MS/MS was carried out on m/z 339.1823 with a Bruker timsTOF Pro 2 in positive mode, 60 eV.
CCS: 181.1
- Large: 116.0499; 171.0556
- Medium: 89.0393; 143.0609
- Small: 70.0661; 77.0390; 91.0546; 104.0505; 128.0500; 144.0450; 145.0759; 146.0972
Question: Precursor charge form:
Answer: [M+H]+
Question: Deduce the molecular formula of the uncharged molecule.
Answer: C19H22N4O2
Question: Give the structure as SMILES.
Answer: C=CCN(C)C(=O)C1CCCN1C(=O)c1cncn1-c1ccccc1
